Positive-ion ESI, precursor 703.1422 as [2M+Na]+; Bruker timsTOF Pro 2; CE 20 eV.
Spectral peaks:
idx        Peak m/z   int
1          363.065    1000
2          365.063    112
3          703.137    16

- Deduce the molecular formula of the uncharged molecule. C14H17ClN4O2S
